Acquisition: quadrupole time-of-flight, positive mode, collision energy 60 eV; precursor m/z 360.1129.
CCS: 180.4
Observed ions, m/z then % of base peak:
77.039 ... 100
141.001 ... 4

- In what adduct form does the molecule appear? [M+H]+
- Neutral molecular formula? C16H17N5O3S
- Which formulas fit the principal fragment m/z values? 141.001 C6H5O2S+; 77.039 C6H5+
- What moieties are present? sulfonamide; benzene ring; pyrrolidine; pyrazole
- SMILES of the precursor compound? C1(c2nc(-c3cc(C)[nH]n3)no2)CCCN1S(=O)(=O)c1ccccc1
